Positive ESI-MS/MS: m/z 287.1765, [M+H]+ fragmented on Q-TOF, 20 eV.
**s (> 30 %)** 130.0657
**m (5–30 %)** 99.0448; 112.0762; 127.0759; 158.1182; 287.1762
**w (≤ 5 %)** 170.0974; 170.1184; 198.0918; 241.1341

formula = C17H22N2O2
name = 3-ethoxy-N-[(1H-indol-4-yl)methyl]-N-methylcyclobutane-1-carboxamide
smiles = CCOC1CC(C(=O)N(C)Cc2cccc3[nH]ccc23)C1
